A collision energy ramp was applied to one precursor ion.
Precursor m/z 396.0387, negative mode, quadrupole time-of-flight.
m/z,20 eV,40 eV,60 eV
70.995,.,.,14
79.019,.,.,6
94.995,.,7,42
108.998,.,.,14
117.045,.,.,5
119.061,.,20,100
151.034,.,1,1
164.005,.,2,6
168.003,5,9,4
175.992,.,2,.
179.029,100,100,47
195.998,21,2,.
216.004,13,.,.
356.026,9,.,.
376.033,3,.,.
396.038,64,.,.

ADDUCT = [M-H]-
FRAGMENTS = 179.029 C8H7N2OS-
FORMULA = C17H14ClF2N3O2S
SMILES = Cc1c(C(=O)NCC(F)(F)c2ccc(Cl)cc2)sc2ncn(C)c(=O)c12
